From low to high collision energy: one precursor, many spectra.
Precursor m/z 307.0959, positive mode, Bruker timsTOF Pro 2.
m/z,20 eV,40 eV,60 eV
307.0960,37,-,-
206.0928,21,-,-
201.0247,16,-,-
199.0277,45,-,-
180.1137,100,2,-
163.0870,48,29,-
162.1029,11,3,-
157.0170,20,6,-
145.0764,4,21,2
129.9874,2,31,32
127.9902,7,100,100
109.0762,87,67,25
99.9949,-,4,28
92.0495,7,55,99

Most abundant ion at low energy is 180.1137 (C9H14N3O+); at high energy it is 127.9902 (C5H3ClNO+).
Adduct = [M+H]+
Fragments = 206.0928 C10H12N3O2+, 199.0277 C8H8ClN2O2+, 180.1137 C9H14N3O+, 163.0870 C9H11N2O+, 162.1029 C9H12N3+, 157.0170 C6H6ClN2O+, 145.0764 C9H9N2+, 127.9902 C5H3ClNO+
Formula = C14H15ClN4O2
Smiles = c1cccc(CNC(=O)CCNC(=O)c2cc(Cl)c[nH]2)n1
